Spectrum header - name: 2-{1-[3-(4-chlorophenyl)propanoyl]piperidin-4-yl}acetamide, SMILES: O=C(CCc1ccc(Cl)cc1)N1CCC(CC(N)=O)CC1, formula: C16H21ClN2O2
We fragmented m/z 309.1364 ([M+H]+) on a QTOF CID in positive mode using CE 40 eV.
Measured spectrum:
143.1187 (23, C7H15N2O+), 139.0320 (38, C8H8Cl+), 126.0923 (100, C7H12NO+), 125.0162 (50, C7H6Cl+), 103.0550 (11, C8H7+), 84.0817 (2, C5H10N+), 83.0502 (9, C5H7O+), 82.0664 (57, C5H8N+)
